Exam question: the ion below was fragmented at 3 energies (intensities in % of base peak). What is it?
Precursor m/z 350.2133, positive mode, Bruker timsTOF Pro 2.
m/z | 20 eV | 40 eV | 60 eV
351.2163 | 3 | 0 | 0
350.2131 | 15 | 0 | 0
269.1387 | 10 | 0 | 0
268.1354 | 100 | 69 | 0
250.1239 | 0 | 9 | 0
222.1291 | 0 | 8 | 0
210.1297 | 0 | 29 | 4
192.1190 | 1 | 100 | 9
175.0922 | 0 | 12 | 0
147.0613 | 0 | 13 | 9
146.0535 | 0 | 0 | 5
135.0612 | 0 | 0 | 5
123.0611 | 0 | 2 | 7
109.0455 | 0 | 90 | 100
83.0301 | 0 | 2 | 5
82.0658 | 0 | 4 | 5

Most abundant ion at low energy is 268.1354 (C14H19FNO3+); at high energy it is 109.0455 (C7H6F+).
- What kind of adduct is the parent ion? [M+H]+
- Product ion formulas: 268.1354 C14H19FNO3+; 210.1297 C12H17FNO+; 192.1190 C12H15FN+; 175.0922 C12H12F+; 147.0613 C10H8F+; 109.0455 C7H6F+
- Determine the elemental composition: C20H28FNO3
- Give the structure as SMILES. O=C(COC1CCCCC1)N1CCC(CO)(Cc2ccc(F)cc2)C1
